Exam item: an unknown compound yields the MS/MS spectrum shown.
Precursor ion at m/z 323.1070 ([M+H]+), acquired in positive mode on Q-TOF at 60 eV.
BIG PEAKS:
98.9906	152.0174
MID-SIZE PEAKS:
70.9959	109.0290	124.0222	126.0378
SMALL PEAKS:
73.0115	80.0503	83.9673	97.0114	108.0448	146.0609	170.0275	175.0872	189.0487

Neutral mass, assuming [M+H]+: 323.1070 - 1.0073 = 322.0997 Da.
71 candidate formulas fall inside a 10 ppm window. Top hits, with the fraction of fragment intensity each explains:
C12H19FN2O5S -0.5 ppm, 86%
C15H18N2O4S +3.1 ppm, 88%
C13H15FN6OS -4.6 ppm, 81%
Fragment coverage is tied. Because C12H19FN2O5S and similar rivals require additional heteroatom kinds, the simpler C15H18N2O4S is chosen (+3.1 ppm; RDBE 8).
My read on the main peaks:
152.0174 C7H6NOS+, loss of C8H13NO3
126.0378 C6H8NS+, loss of C9H11NO4
124.0222 C6H6NS+, loss of C9H13NO4
109.0290 C6H5O2+, loss of C9H14N2O2S
Substructures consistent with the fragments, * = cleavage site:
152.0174 *CCc1nc(C(*)=O)c(C)s1
126.0378 *CCc1nc(*)c(C)s1
124.0222 *CCc1nc(*)c(C)s1
109.0290 *C(=O)c1ccc(C)o1
Verdict: ethyl 5-methyl-2-{2-[(5-methylfuran-2-yl)formamido]ethyl}-1,3-thiazole-4-carboxylate, formula C15H18N2O4S, SMILES CCOC(=O)c1nc(CCNC(=O)c2ccc(C)o2)sc1C.
